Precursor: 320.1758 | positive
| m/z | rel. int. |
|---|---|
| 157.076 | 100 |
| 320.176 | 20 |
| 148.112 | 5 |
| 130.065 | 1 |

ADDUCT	[M+H]+
NEUTRAL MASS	319.1685
FORMULA	C20H21N3O
SMILES	c1ccccc1-c1ccn(CC(=O)Nc2c(C)cc(C)cc2C)n1
NAME	N-mesityl-2-(3-phenyl-1H-pyrazol-1-yl)acetamide
INSTRUMENT	Orbitrap ID-X
COLLISION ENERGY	30% (normalized)
